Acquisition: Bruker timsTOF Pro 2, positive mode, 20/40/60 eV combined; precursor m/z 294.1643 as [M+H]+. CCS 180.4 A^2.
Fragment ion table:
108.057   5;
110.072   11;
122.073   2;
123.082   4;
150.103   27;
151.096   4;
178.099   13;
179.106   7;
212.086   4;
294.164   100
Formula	C15H23N3OS
Smiles	Cn1cc(N2CCCC(SCCC3CCC3)C2=O)cn1
